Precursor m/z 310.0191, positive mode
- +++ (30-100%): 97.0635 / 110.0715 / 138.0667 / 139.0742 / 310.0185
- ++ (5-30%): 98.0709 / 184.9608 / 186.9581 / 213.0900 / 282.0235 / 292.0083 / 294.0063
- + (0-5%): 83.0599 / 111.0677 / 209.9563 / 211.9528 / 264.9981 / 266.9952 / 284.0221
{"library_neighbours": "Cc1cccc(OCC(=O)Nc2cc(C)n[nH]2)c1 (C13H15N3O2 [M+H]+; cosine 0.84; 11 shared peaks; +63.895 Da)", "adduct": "[M+H]+", "formula": "C12H12BrN3O2", "precursor_ion": "C12H13BrN3O2+", "neutral_losses": "H2O (water) to 292.0083; CO (carbon monoxide) to 282.0235", "smiles": "c1cc(OCC(=O)Nc2cc(C)n[nH]2)ccc1Br", "instrument": "Bruker timsTOF Pro 2", "collision_energy": "20 eV", "ccs": "168.9"}
